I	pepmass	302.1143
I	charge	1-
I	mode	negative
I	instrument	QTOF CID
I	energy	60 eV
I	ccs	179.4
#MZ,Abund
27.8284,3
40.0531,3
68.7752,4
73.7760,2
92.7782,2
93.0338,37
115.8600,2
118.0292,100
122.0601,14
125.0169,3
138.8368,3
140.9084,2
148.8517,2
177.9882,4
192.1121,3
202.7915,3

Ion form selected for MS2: [M-H]-
Which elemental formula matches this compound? C15H17N3O4
How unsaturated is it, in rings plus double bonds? 9
Resolved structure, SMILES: c1ccc2c(CC(=O)N3CCOC(C)C3C(N)=O)noc2c1
